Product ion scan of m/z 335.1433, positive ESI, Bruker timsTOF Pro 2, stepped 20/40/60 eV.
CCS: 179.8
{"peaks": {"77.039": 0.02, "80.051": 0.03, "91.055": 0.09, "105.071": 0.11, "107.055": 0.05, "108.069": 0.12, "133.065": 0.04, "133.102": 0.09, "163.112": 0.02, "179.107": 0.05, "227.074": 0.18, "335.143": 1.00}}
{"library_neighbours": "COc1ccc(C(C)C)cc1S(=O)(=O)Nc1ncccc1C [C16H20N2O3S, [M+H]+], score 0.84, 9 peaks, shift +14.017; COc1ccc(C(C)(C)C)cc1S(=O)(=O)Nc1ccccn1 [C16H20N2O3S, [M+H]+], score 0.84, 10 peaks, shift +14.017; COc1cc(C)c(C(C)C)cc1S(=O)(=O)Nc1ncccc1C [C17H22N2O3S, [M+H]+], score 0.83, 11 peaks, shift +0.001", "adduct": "[M+H]+", "candidate_formulas": "C17H22N2O3S (+2.7 ppm), C16H25Cl2FN2 (-5.6 ppm), C17H19FN2O4 (+9.4 ppm); 62 CHNOPSFCl formulas within 10 ppm", "formula": "C17H22N2O3S", "smiles": "COc1ccc(C(C)(C)C)cc1S(=O)(=O)Nc1ncccc1C", "name": "5-tert-butyl-2-methoxy-N-(3-methylpyridin-2-yl)benzene-1-sulfonamide"}
